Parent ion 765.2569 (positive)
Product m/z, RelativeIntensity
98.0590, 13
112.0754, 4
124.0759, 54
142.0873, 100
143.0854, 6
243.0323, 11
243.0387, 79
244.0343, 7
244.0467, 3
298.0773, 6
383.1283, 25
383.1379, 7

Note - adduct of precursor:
[2M+H]+
Neutral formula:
C17H17F3N4O3
Formula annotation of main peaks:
124.0759 C7H10NO+, 112.0754 C6H10NO+, 98.0590 C5H8NO+
Which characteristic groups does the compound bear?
amide, lactam, benzene ring, imidazole, trifluoromethyl
What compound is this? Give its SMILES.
O=C(c1ccc2[nH]c(=O)n(CC(F)(F)F)c2c1)N1CC(N2CCCC2=O)C1
Instrument:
Bruker timsTOF Pro 2
CE:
60 eV
Collision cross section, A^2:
254.6
